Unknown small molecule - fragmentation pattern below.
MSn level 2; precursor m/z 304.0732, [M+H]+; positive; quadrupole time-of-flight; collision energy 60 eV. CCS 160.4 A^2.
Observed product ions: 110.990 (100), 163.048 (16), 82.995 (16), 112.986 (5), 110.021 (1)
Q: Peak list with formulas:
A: 163.048 C6H6F3N2+, 110.990 C5H3OS+, 82.995 C4H3S+
Q: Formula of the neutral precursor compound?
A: C12H12F3N3OS
Q: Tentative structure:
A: CN(Cc1nccn1CC(F)(F)F)C(=O)c1cccs1
